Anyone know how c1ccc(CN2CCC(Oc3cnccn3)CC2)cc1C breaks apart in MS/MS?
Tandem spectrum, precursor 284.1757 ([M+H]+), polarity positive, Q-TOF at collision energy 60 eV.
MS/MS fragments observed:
105.0705   100 [C8H9+]
77.0396   52 [C6H5+]
79.0551   38 [C6H7+]
103.0548   33 [C8H7+]
CCS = 174.2
